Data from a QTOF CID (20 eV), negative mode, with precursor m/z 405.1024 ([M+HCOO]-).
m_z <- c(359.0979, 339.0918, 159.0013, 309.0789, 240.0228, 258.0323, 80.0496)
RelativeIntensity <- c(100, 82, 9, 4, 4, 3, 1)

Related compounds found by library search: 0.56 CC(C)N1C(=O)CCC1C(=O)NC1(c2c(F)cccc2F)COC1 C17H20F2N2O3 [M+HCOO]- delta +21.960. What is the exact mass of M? 360.1052. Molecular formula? C16H19ClF2N2O3. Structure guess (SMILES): O=C(NC1CCOC1c1ccc(Cl)c(F)c1)N1CCC(F)(CO)C1.
